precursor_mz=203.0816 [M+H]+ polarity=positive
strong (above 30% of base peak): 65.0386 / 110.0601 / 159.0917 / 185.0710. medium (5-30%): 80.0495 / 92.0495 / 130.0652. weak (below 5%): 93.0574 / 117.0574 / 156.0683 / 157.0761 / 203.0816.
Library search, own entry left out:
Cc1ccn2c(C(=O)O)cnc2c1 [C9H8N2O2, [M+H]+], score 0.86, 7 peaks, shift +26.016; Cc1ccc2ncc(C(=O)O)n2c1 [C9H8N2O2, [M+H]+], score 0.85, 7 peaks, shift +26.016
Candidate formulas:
C11H10N2O2 (+0.5 ppm), C6H13F3N2S (-4.1 ppm), C6H11ClN6 (+4.7 ppm); 4 CHNOPSFCl formulas within 5 ppm
State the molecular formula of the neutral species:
C11H10N2O2
Structure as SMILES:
O=C(O)c1cccn1Cc1ccccn1
MS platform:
Orbitrap ID-X, MSn scans merged into one pseudo-MS2
Collision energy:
merged NCE 15/20/40/60
